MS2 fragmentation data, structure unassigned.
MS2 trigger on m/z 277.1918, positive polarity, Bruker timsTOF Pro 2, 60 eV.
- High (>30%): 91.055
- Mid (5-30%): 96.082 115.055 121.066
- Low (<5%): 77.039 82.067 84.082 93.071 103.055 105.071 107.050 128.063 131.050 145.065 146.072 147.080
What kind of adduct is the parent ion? [M+H]+
Neutral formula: C16H24N2O2
Enter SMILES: COc1ccccc1CC1CCCN(CCC(N)=O)C1
